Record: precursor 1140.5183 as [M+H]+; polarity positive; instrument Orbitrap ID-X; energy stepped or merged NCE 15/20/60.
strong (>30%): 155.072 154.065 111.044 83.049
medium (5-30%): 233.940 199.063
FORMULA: C20H14I6N2O6
GROUPS: carboxylic acid; amide; benzene ring
NAME: Iodipamide
SMILES: O=C(CCCCC(=O)Nc1c(I)cc(I)c(C(=O)O)c1I)Nc1c(I)cc(I)c(C(=O)O)c1I
